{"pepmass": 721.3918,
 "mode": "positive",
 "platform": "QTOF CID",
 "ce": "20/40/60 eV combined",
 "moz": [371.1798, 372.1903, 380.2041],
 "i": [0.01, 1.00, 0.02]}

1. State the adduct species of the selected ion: [2M+Na]+
2. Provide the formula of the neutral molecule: C18H27N3O4
